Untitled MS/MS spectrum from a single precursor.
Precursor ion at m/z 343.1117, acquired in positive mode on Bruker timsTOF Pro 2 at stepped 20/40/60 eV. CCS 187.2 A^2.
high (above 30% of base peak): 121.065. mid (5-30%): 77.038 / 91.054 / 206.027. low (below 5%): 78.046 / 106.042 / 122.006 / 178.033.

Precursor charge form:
[M+H]+
What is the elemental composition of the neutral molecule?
C18H18N2O3S
Structure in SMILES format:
c1cc(C(=O)NCc2ccc(OC)cc2)cc2c1SC(C)C(=O)N2
Library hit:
N-[(4-methoxyphenyl)methyl]-2-methyl-3-oxo-3,4-dihydro-2H-1,4-benzothiazine-6-carboxamide
